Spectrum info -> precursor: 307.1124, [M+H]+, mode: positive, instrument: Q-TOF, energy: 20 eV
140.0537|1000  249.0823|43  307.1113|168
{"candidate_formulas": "C15H16ClFN4 (+1.2 ppm), C8H18N8OS2 (+2.0 ppm), C23H14O (+2.2 ppm), C15H18N2O3S (+4.3 ppm); 54 CHNOPSFCl formulas within 10 ppm", "formula": "C15H18N2O3S", "smiles": "CC(C)c1nc(COc2ccc(OCC(N)=O)cc2)cs1", "name": "2-(4-{[2-(propan-2-yl)-1,3-thiazol-4-yl]methoxy}phenoxy)acetamide"}
